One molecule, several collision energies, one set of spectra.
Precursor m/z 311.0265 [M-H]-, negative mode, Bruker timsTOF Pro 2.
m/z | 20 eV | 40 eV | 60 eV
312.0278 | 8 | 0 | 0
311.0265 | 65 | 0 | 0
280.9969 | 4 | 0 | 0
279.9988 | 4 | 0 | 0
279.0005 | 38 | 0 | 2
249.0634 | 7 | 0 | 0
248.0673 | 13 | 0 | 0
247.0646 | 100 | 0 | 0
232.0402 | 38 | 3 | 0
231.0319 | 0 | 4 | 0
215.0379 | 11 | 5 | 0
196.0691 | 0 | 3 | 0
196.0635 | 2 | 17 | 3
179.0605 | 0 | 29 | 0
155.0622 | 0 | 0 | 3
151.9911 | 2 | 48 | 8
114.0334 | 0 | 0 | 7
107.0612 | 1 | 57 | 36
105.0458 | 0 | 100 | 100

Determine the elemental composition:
C13H13ClN2O3S
Please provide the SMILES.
COc1ccc(Cl)cc1S(=O)(=O)Nc1cc(C)ccn1
